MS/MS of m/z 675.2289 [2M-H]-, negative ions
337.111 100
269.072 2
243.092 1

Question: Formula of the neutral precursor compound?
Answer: C18H15FN4O2
Question: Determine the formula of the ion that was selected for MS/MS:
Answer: C36H29F2N8O4-
Question: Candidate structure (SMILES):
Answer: [nH]1cc(C(=O)NCc2cccc(NC(=O)c3cccc(F)c3)c2)cn1
Question: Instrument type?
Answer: Bruker timsTOF Pro 2
Question: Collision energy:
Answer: 40 eV
Question: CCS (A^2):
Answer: 249.9
